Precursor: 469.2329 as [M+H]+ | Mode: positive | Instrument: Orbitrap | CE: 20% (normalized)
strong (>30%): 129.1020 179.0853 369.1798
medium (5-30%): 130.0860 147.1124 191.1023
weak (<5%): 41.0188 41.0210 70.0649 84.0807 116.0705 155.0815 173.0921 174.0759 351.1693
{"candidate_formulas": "C22H36F4N2S2 (0.0 ppm), C26H32N2O6 (-0.9 ppm), C21H32F4N2O5 (+1.9 ppm); 88 CHNOPSFCl formulas within 5 ppm", "formula": "C26H32N2O6", "fragments": "369.1798 C21H25N2O4+; 179.0853 C14H11+; 129.1020 C6H13N2O+", "rdbe": "12", "name": "Fmoc-N-Me-Orn(Boc)-OH", "smiles": "N(C)(C(=O)OCC1c2ccccc2-c2ccccc21)C(CCCNC(=O)OC(C)(C)C)C(=O)O"}
